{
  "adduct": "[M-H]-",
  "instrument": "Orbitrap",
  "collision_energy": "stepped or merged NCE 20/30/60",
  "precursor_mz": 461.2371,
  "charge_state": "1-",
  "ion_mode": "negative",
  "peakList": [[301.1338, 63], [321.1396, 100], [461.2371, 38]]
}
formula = C27H31FN4O2
smiles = c1c(-c2ccc(CN3CCOCC3)cc2)nc2ccc(F)cc2c1C(=O)NCCN1CCCC1
